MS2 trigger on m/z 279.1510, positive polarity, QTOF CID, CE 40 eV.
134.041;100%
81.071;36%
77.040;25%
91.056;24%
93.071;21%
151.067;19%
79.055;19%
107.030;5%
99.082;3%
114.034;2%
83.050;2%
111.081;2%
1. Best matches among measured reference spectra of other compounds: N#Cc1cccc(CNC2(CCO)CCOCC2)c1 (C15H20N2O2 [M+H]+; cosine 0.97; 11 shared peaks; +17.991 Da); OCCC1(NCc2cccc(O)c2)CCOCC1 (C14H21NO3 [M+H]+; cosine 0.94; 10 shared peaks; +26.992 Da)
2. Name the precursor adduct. [M+H]+
3. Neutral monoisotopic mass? 278.1431
4. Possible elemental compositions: C16H23O2P (+0.6 ppm), C15H19FN2O2 (+2.4 ppm), C14H24ClFO2 (-4.2 ppm); 14 CHNOPSFCl formulas within 10 ppm
5. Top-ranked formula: C15H19FN2O2
6. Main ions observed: 151.067 C8H8FN2+, 134.041 C8H5FN+, 81.071 C6H9+
7. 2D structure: c1c(CNC2(CCO)CCOCC2)ccc(F)c1C#N
